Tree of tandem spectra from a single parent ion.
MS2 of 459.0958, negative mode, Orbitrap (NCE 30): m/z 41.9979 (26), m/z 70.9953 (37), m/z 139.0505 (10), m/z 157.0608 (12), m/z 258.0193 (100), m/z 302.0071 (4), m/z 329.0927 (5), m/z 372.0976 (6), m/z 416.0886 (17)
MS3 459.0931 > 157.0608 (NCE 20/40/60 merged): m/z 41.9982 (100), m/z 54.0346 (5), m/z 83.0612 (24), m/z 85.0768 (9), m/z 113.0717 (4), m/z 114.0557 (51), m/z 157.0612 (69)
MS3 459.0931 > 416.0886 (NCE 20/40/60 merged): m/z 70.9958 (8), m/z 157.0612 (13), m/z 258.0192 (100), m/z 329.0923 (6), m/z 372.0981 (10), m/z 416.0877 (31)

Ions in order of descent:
C18H18F3N4O5S- -(CHNO)-> C17H17F3N3O4S-
1. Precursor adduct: [M-H]-
2. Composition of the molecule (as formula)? C18H19F3N4O5S
3. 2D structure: Cc1nc(-c2ccc(OC(F)(F)F)cc2)sc1C(=O)NC(CCCNC(N)=O)C(=O)O
